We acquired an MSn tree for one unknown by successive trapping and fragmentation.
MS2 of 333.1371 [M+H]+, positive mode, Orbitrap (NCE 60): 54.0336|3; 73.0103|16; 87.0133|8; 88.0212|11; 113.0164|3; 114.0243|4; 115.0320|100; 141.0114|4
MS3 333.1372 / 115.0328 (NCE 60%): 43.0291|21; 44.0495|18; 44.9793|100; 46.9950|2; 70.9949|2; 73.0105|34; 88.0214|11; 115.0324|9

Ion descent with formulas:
C16H21N4O2S+, minus C12H14N2O2 gives C4H7N2S+
formula: C16H20N4O2S
smiles: C(=O)(NN=Cc1ccc(OCCCC)cc1)c1sc(N)nc1C
